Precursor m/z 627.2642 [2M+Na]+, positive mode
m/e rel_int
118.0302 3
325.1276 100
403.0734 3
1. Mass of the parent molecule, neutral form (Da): 302.1379
2. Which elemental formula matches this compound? C15H18N4O3
3. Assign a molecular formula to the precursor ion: C30H36N8NaO6+
4. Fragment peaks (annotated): 325.1276 C15H18N4NaO3+
5. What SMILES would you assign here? C1C(OC)CC(c2ncc[nH]2)N1C(=O)COc1cccnc1
6. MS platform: Bruker timsTOF Pro 2
7. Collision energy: 40 eV
8. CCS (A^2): 233.7
